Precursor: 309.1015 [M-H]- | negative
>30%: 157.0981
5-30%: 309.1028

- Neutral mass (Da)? 310.1084
- Formula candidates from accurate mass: C8H18F4N4O2S (+0.4 ppm), C15H19ClN2O3 (+1.1 ppm), C11H20FN2O5P (-2.0 ppm), C15H19ClF4 (-7.6 ppm), C18H15FN2O2 (-9.6 ppm); 46 CHNOPSFCl formulas within 10 ppm
- Suggest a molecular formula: C15H19ClN2O3
- Formula, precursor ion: C15H18ClN2O3-
- Annotated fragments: 157.0981 C7H13N2O2-
- Proposed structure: CC1(NCC(=O)O)CCN(C(=O)Cc2cccc(Cl)c2)C1
- Compound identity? 2-({1-[2-(3-chlorophenyl)acetyl]-3-methylpyrrolidin-3-yl}amino)acetic acid
- Instrument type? Bruker timsTOF Pro 2
- Energy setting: 20 eV
- Collision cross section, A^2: 174.0
